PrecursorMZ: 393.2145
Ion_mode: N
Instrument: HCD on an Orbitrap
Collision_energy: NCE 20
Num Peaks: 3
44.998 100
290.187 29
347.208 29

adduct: [M+HCOO]-
candidate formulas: C18H28N4O3 (+0.4 ppm), C18H36O2S2 (+1.8 ppm), C15H29FN4O4 (-2.8 ppm); 12 CHNOPSFCl formulas within 5 ppm
formula: C18H28N4O3
smiles: c1(C(O)CN2CCC(CNC(=O)CNC(=O)NC)CC2)ccccc1
